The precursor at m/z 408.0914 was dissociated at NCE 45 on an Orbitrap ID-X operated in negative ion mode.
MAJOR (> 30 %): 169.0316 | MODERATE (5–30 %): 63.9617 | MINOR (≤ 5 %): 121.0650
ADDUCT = [M-H]-
CANDIDATE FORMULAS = C22H19NO5S (+0.7 ppm), C21H17FN3O3P (-1.2 ppm), C12H21Cl2N9OS (+4.9 ppm); 96 CHNOPSFCl formulas within 5 ppm
FORMULA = C22H19NO5S
RDBE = 14
GROUPS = carboxylic acid; aniline nitrogen; sulfonamide; benzene ring; furan
SMILES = CCc1ccc(S(=O)(=O)Nc2cc3c(C(=O)O)c(C)oc3c3ccccc23)cc1
